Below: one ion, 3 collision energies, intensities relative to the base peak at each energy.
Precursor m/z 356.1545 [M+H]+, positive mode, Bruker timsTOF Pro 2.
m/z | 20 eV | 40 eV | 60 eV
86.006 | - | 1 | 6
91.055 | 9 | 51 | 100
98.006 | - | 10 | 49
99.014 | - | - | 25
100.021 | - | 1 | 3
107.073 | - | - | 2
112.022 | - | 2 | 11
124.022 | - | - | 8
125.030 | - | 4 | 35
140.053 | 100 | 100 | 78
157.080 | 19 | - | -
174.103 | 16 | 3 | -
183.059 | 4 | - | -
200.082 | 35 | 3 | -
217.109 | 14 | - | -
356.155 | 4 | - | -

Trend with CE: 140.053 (C7H10NS+) dominant early, 91.055 (C7H7+) dominant late.
{"fragments": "217.109 C11H13N4O+; 200.082 C11H10N3O+; 174.103 C10H12N3+; 157.080 C7H13N2S+; 140.053 C7H10NS+; 125.030 C6H7NS+; 112.022 C5H6NS+; 91.055 C7H7+", "formula": "C18H21N5OS", "smiles": "CCC(C)(NC(=O)Nc1ccnn1Cc1ccccc1)c1nccs1"}
